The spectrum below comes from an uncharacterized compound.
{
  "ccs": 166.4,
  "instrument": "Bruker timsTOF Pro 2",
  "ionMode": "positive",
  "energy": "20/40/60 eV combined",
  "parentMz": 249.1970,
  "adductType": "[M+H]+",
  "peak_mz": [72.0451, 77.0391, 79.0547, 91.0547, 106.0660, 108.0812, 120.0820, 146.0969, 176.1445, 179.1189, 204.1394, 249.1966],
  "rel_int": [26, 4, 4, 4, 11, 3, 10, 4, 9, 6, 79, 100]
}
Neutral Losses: C2H7N (dimethylamine or ethylamine) to 204.1394
Formula: C15H24N2O
Smiles: N(CC(C)(C)C)c1cccc(C(=O)N(C)C)c1C
